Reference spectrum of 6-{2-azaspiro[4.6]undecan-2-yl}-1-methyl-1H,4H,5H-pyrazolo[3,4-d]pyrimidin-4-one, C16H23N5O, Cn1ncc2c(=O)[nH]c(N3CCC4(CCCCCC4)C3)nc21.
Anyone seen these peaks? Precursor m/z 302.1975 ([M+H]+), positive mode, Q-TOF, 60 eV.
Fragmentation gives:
peak_list = [(79.0547, 3), (81.0452, 3), (81.0702, 6), (94.0404, 11), (95.0858, 7), (107.0243, 14), (121.0519, 3), (122.0354, 3), (122.0594, 3), (123.0667, 4), (124.0509, 28), (135.0306, 4), (135.0669, 13), (149.0462, 100), (152.1436, 4), (164.0570, 3), (166.0726, 4), (176.0573, 16), (178.0730, 28), (302.1980, 4)]
CCS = 179.2
